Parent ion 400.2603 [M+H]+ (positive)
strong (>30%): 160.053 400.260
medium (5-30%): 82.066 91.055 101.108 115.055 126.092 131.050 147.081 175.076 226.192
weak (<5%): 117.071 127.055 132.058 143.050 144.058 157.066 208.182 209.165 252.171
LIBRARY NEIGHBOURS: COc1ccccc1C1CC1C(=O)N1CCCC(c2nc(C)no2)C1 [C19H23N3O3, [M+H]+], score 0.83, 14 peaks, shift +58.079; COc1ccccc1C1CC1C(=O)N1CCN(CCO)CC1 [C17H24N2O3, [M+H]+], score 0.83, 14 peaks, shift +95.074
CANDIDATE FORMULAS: C23H33N3O3 (+2.1 ppm), C18H34ClN7O (+4.2 ppm), C18H39FNO5P (-4.9 ppm), C19H37N5S2 (+10.0 ppm); 46 CHNOPSFCl formulas within 10 ppm
FORMULA: C23H33N3O3
FRAGMENTS: 226.192 C12H24N3O+, 175.076 C11H11O2+, 126.092 C7H12NO+
DIAGNOSTIC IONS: 91.055 = benzyl/tropylium
RDBE: 9
SMILES: COc1ccccc1C1CC1C(=O)N1CCC(CC(=O)N2CCN(C)CC2)CC1
INSTRUMENT: Bruker timsTOF Pro 2
COLLISION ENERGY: stepped 20/40/60 eV
CCS: 192.2
